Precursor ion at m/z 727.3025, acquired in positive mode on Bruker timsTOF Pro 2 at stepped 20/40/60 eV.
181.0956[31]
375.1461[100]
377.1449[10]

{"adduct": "[2M+Na]+", "neutral_mass": "352.1569", "formula": "C16H24N4O3S", "smiles": "COC(=O)N1CCCN(C(=O)Nc2nc3c(s2)CCCCC3)CC1"}
